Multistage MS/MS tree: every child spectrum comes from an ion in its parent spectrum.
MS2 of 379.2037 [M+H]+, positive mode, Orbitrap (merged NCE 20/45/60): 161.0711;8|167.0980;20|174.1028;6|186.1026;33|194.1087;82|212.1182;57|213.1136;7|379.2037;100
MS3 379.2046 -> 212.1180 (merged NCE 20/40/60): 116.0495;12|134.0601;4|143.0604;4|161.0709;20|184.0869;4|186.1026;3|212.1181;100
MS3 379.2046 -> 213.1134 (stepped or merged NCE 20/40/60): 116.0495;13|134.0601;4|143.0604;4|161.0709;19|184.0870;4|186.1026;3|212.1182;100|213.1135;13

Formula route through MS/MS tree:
C21H24FN6+ -(C8H10FN3)-> C13H14N3+
C21H24FN6+ -(C9H11FN2)-> C12H13N4+
- Empirical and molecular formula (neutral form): C21H23FN6
- Structural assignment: Cc1nc(C2CC2)nc(N2CCN(c3nc4c(cc3C#N)CCC4)CC2)c1F
